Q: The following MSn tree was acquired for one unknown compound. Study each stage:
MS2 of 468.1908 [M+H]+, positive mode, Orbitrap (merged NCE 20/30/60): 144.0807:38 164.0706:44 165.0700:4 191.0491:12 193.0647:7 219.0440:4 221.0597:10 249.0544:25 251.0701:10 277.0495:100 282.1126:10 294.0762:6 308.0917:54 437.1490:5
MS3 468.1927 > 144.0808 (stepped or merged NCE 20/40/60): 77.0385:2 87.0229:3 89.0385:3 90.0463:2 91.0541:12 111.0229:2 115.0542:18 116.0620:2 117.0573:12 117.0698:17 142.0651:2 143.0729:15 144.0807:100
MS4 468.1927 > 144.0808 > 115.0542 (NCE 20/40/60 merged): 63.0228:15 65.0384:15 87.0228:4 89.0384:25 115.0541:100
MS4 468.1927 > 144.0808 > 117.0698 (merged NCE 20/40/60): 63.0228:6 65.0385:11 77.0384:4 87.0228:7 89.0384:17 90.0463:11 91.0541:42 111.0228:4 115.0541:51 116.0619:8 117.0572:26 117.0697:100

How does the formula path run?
C28H26N3O4+ -(C18H16N2O4)-> C10H10N+ -(CH3N)-> C9H7+
C28H26N3O4+ -(C18H16N2O4)-> C10H10N+ -(CHN)-> C9H9+
formula: C28H25N3O4
smiles: CN1C(=O)c2ccccc2C(C(=O)NCCc2c[nH]c3ccccc23)C1c1ccc2c(c1)OCO2
